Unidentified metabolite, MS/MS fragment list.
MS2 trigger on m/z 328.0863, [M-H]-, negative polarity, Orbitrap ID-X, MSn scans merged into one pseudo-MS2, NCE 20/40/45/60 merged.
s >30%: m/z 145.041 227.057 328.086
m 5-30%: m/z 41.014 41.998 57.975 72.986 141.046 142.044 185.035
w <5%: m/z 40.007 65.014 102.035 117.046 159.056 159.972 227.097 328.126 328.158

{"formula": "C15H15N5O2S", "name": "2-(4-Oxo-4H-quinazolin-3-yl)-N-(5-propyl-[1,3,4]thiadiazol-2-yl)-acetamide", "smiles": "CCCc1nnc(NC(=O)Cn2cnc3ccccc3c2=O)s1"}
